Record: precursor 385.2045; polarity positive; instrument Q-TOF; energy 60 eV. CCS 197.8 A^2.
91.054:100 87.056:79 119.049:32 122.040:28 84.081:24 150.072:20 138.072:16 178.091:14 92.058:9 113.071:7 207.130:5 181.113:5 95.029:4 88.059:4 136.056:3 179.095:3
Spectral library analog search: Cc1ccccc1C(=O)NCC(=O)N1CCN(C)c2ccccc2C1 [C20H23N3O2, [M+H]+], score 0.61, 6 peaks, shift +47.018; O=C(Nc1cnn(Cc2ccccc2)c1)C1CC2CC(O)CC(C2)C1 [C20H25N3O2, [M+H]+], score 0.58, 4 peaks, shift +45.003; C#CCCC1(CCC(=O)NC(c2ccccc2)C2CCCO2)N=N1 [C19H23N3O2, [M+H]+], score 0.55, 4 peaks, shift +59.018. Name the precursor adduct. [M+H]+. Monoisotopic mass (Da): 384.1962. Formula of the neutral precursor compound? C21H25FN4O2. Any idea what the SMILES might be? c1ccc2c(c1)C(NC(=O)NCCN1CCN(c3ccc(F)cc3)CC1)CO2.
